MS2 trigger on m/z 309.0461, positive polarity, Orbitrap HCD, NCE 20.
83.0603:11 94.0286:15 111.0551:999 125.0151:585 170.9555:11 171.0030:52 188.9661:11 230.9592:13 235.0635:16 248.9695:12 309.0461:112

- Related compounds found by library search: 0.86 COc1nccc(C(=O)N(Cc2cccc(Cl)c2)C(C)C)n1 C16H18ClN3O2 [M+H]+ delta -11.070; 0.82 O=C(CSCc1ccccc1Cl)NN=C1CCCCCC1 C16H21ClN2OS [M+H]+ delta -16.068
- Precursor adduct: [M+H]+
- Neutral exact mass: 308.0386
- Possible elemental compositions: C14H13ClN2O2S (+0.6 ppm), C9H10F2N4O4S (-0.8 ppm), C11H8N4O7 (-1.5 ppm), C8H14F2O8S (+3.5 ppm), C11H11ClF2N2O4 (+4.2 ppm); 43 CHNOPSFCl formulas within 5 ppm
- Which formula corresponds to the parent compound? C14H13ClN2O2S
- Fragment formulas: 171.0030 C8H8ClS+; 125.0151 C7H6Cl+; 111.0551 C5H7N2O+
- Determine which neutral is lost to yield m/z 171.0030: C6H6N2O2
- Which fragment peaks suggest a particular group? 125.0151 = chlorobenzyl
- What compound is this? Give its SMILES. O=C(CSCc1ccccc1Cl)NN=Cc1ccco1
